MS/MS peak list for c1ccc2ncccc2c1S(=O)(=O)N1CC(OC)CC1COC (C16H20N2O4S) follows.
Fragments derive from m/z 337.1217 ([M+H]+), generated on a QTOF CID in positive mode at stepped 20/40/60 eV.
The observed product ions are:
30-100%: 337.124 [C16H21N2O4S+] 129.058 [C9H7N+]
5-30%: 144.102 [C7H14NO2+]
0-5%: 128.051 [C9H6N+] 194.028 [C9H8NO2S+] 102.047 146.061 80.050 [C5H6N+] 103.051
